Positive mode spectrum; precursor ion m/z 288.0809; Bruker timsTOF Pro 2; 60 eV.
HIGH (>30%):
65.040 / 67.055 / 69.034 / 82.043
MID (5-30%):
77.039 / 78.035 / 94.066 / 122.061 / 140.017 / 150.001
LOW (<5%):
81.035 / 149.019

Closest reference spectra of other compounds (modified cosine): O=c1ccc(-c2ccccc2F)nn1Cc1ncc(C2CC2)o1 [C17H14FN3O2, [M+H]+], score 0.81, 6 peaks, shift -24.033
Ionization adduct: [M+H]+
Formula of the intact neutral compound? C14H13N3O2S
Annotated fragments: 122.061 C7H8NO+; 94.066 C6H8N+; 78.035 C5H4N+
Best-matching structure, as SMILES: Cc1csc2c(=O)n(Cc3ncc(C4CC4)o3)cnc12
